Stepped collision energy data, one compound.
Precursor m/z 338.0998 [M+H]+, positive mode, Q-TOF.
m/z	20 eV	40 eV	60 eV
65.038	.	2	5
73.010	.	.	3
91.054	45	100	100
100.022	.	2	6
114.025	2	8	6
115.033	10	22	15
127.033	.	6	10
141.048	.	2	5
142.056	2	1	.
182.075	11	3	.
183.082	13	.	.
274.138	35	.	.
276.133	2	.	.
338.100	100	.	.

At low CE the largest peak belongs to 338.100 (C15H20N3O2S2+); by high CE, 91.054 (C7H7+) is largest.
Q: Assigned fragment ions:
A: 182.075 C8H12N3S+; 115.033 C4H7N2S+; 91.054 C7H7+
Q: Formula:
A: C15H19N3O2S2
Q: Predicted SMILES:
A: Cc1cnc(N2CCN(S(=O)(=O)Cc3ccccc3)CC2)s1
Q: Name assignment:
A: 1-(5-methyl-1,3-thiazol-2-yl)-4-phenylmethanesulfonylpiperazine
